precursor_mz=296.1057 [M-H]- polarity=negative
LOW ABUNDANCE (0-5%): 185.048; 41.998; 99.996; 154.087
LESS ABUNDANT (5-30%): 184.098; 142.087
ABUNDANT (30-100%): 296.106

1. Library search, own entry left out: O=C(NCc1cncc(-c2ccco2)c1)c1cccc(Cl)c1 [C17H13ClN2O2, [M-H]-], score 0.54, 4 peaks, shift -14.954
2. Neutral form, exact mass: 297.1132
3. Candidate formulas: C15H20ClNO3 (-0.7 ppm), C10H17F2N3O5 (-2.2 ppm), C12H21ClFNO4 (-4.5 ppm); 15 CHNOPSFCl formulas within 5 ppm
4. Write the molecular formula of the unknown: C15H20ClNO3
5. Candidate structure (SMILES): O=C(O)CC1CCN(CC(O)c2cccc(Cl)c2)CC1
6. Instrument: Orbitrap ID-X, MSn scans merged into one pseudo-MS2
7. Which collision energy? stepped or merged NCE 20/40/45/60
